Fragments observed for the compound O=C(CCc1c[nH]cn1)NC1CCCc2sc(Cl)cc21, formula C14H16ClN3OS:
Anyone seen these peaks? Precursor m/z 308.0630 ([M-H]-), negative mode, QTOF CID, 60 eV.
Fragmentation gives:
Abundant [> 30 %]	120.0568; 121.0417; 133.0117
Less abundant [5–30 %]	93.0467; 95.0612
Low abundance [≤ 5 %]	84.0459; 138.0697; 150.0380
Ion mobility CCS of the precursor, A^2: 171.6
